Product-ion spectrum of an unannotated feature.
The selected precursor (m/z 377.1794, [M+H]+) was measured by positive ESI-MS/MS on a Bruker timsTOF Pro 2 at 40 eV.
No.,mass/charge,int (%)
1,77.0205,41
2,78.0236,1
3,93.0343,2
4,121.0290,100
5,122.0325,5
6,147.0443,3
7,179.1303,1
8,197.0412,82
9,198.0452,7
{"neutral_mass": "376.1711", "precursor_ion": "C19H23F2N4O2+", "fragments": "197.0412 C10H7F2O2+; 121.0290 C7H5O2+; 77.0205 C3H3F2+", "formula": "C19H22F2N4O2", "rdbe": "10", "groups": "amide, benzene ring, piperidine", "smiles": "CCc1nc(C2CCN(C(=O)c3ccc(OC4CC4(F)F)cc3)CC2)n[nH]1"}
